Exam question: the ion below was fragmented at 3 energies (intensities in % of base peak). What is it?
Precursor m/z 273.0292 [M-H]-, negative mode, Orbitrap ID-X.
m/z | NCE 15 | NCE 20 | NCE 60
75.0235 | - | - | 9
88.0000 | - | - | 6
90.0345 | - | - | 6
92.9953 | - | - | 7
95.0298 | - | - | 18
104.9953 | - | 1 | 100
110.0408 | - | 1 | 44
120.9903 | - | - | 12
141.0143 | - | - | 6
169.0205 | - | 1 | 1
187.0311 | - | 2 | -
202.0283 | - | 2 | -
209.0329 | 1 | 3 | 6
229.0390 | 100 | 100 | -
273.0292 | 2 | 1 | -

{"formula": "C11H6F4N2O2", "smiles": "O=C(O)c1cnn(-c2ccccc2F)c1C(F)(F)F"}
